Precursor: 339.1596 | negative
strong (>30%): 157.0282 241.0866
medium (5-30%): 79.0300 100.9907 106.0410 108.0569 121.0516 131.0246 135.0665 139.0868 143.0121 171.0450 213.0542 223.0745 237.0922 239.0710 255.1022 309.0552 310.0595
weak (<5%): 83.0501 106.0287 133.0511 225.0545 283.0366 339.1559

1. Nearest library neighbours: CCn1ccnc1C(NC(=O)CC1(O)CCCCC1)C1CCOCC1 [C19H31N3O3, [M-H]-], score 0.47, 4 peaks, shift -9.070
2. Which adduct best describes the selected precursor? [M-H]-
3. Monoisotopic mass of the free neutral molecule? 340.1666
4. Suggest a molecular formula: C16H25ClN4O2
5. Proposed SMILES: CC(O)(CNc1ncc(Cl)c(NCC(C)(O)C2CC2)n1)C1CC1
6. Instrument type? Bruker timsTOF Pro 2
7. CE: 40 eV
8. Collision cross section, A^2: 185.1
